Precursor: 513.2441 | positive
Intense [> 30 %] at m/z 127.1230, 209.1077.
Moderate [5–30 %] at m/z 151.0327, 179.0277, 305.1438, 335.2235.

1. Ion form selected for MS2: [M+H]+
2. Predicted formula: C29H32N6OS
3. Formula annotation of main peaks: 335.2235 C21H27N4+, 305.1438 C15H21N4OS+, 209.1077 C14H13N2+, 179.0277 C8H7N2OS+, 127.1230 C7H15N2+
4. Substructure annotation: amide; tertiary amine; benzene ring; piperidine; imidazole; thiazole; pyrimidine
5. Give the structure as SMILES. Cc1cc(-c2ccc3c(c2)CCC3N2CC3(CCN(C(=O)Cc4cn5cc(C)sc5n4)CC3)C2)ncn1
6. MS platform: Orbitrap ID-X
7. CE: 30% (normalized)
